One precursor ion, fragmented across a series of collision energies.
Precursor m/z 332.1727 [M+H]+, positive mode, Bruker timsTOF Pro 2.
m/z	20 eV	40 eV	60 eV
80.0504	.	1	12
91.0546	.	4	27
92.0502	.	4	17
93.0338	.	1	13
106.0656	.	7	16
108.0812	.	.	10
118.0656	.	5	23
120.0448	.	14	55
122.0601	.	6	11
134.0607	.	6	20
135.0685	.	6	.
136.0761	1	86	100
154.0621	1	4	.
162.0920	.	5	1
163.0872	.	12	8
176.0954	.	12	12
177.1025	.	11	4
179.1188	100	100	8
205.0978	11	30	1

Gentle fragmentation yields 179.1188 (C10H15N2O+) as the main ion, while stronger fragmentation makes 136.0761 (C8H10NO+) the main ion.
Fragments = 205.0978 C11H13N2O2+; 179.1188 C10H15N2O+; 177.1025 C10H13N2O+; 163.0872 C9H11N2O+; 136.0761 C8H10NO+; 134.0607 C8H8NO+; 122.0601 C7H8NO+; 120.0448 C7H6NO+
Formula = C16H21N5O3
Smiles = Cc1noc(CCNC(=O)N2CCN(c3ccccc3O)CC2)n1
